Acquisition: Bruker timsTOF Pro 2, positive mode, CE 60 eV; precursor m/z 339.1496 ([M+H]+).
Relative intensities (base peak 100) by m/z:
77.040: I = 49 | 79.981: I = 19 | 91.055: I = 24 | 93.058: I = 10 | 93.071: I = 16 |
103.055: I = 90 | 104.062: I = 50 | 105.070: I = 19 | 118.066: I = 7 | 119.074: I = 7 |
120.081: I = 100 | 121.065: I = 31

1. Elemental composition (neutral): C15H22N4O3S
2. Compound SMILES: CCCc1noc(CN(C)C(C)c2ccc(S(N)(=O)=O)cc2)n1
3. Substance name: 4-(1-{methyl[(3-propyl-1,2,4-oxadiazol-5-yl)methyl]amino}ethyl)benzene-1-sulfonamide
